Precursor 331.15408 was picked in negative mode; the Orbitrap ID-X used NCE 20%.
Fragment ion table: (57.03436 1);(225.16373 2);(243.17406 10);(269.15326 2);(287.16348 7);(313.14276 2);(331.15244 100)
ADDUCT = [M-H]-
NEUTRAL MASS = 332.1624
PRECURSOR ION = C19H23O5-
FRAGMENTS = 287.16348 C18H23O3-; 243.17406 C17H23O-
NEUTRAL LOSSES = CO2 (carbon dioxide) to 287.16348
FORMULA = C19H24O5
RDBE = 8
CLASS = Prenol lipids / Diterpenoids
NP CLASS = Terpenoids / Diterpenoids / Gibberellins
GROUPS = carboxylic acid, lactone, alcohol
SMILES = C=C1CC23CC1CCC2C12CCC(O)C(C)(C(=O)O1)C2C3C(=O)O
NAME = Gibberellin A4
